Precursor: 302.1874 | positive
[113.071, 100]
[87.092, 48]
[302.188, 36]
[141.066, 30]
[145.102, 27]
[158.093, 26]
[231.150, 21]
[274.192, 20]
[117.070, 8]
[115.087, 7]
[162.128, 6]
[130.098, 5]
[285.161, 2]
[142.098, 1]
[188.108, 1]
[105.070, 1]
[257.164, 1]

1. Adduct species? [M+H]+
2. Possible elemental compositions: C10H23N9S (+1.4 ppm), C15H28NO3P (-1.8 ppm), C8H25FN7O2P (+3.3 ppm), C17H23N3O2 (+3.6 ppm), C12H23F4N3O (+8.0 ppm); 17 CHNOPSFCl formulas within 10 ppm
3. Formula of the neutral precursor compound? C17H23N3O2
4. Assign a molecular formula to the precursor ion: C17H24N3O2+
5. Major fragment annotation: 141.066 C6H9N2O2+, 113.071 C5H9N2O+, 87.092 C4H11N2+
6. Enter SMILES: Cc1ccccc1C1(CNC(=O)N2CCNC(=O)C2C)CC1
7. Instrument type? Bruker timsTOF Pro 2
8. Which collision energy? 20 eV
